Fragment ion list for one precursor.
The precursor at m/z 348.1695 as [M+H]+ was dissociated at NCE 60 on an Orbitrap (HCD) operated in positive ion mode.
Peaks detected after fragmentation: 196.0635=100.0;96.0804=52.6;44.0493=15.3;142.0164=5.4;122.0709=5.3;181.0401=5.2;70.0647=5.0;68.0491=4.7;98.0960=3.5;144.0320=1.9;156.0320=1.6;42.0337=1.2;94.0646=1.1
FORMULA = C16H22ClN7
SMILES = CN(c1ncc(Cl)cn1)C1CCN(Cc2nnc3n2CCC3)CC1
